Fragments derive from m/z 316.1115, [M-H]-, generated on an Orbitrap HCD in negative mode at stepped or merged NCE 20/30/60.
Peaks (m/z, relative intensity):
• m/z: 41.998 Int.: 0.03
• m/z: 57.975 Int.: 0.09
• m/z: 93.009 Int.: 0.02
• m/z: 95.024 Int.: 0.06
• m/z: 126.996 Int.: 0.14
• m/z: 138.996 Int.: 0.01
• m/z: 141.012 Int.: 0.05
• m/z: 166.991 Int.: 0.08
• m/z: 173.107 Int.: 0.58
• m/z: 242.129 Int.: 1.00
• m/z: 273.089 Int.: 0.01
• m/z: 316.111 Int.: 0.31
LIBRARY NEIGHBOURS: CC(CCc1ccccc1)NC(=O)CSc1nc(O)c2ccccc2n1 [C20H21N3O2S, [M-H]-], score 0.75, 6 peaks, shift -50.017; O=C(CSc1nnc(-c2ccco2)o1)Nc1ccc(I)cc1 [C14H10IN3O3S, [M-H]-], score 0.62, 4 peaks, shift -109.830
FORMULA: C16H19N3O2S
PRECURSOR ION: C16H18N3O2S-
RDBE: 9
SMILES: [nH]1c(SCC(=O)Nc2ccc(C(C)(C)C)cc2)nccc1=O
